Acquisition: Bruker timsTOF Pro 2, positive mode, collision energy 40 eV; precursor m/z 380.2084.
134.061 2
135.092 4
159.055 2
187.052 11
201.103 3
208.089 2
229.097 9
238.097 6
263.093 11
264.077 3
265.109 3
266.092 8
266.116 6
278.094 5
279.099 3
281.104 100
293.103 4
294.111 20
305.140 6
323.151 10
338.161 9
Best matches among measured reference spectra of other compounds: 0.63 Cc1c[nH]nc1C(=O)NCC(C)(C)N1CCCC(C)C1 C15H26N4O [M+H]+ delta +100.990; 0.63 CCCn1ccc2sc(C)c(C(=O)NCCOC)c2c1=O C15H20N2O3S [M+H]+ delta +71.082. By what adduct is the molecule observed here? [M+H]+. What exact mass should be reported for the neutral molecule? 379.2008. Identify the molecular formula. C21H25N5O2. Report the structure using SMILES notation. CCCc1noc2nc(C3CC3)cc(C(=O)Nc3cc(CN(C)C)ccn3)c12. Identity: 6-cyclopropyl-N-{4-[(dimethylamino)methyl]pyridin-2-yl}-3-propyl-[1,2]oxazolo[5,4-b]pyridine-4-carboxamide.
